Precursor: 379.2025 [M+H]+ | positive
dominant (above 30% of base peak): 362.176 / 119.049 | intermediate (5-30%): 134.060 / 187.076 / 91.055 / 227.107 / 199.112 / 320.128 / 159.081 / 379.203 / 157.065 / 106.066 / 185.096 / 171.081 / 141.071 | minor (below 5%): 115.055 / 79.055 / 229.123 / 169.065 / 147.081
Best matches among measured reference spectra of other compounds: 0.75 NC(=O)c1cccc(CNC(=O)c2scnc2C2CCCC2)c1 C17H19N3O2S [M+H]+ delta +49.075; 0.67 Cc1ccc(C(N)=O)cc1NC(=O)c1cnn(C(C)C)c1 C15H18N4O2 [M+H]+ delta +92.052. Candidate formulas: C16H32ClN4O2P (+0.2 ppm), C23H26N2O3 (+2.3 ppm), C17H31ClN2O5 (+8.1 ppm), C17H31FN2O4S (-9.6 ppm); 62 CHNOPSFCl formulas within 10 ppm. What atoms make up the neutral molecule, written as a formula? C23H26N2O3. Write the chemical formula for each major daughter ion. 362.176 C23H24NO3+; 134.060 C8H8NO+; 119.049 C8H7O+. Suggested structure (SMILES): CC(C)c1ccc2c(c1)C1(CCO2)CC1C(=O)NCc1cccc(C(N)=O)c1. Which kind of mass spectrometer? Bruker timsTOF Pro 2. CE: 20/40/60 eV combined. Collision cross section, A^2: 189.8.
